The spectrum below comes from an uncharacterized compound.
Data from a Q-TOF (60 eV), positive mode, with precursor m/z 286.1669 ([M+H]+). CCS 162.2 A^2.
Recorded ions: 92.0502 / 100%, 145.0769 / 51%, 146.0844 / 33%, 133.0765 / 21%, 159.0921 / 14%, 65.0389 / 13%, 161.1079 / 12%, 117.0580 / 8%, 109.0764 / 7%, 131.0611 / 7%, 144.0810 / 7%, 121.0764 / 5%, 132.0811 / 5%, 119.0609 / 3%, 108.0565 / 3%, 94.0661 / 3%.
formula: C15H19N5O
smiles: CC(=O)Nc1ccn(C2CCN(c3cc(C)ccn3)C2)n1
